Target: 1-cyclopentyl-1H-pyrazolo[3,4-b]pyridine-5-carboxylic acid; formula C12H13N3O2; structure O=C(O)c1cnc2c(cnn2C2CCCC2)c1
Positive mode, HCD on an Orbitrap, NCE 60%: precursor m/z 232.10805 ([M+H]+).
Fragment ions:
41.03850, 3 [C3H5+]; 53.03843, 12 [C4H5+]; 65.03838, 25; 69.06965, 6 [C5H9+]; 80.04925, 39; 92.04926, 20; 93.04454, 5; 108.04420, 31; 118.02896, 2; 118.03984, 14 [C6H4N3+]; 119.02385, 3; 120.05549, 8 [C6H6N3+]; 136.03918, 18; 136.05045, 47 [C6H6N3O+]; 164.04537, 100 [C7H6N3O2+]
